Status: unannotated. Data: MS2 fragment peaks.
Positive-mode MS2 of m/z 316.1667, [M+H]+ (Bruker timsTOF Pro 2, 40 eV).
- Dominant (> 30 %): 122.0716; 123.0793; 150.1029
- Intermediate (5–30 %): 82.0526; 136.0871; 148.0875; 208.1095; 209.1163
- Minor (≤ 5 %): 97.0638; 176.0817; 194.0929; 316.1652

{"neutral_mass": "315.1583", "precursor_ion": "C17H22N3O3+", "fragments": "208.1095 C10H14N3O2+, 194.0929 C9H12N3O2+, 150.1029 C8H12N3+, 148.0875 C8H10N3+, 136.0871 C7H10N3+, 123.0793 C8H11O+, 122.0716 C6H8N3+, 97.0638 C6H9O+", "formula": "C17H21N3O3", "smiles": "COC(=O)C1CCc2nnc(COc3ccc(C)cc3)n2CC1"}
